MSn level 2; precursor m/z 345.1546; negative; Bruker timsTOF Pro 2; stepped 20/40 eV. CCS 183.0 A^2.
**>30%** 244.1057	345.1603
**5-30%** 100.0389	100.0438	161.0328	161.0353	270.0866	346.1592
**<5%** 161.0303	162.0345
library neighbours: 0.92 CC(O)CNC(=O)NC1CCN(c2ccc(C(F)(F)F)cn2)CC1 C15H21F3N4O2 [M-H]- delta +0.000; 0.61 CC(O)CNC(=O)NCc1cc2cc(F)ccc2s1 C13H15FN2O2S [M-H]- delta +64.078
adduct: [M-H]-
formula: C15H21F3N4O2
rdbe: 6
smiles: CC(CO)NC(=O)NC1CCN(c2ccc(C(F)(F)F)cn2)CC1
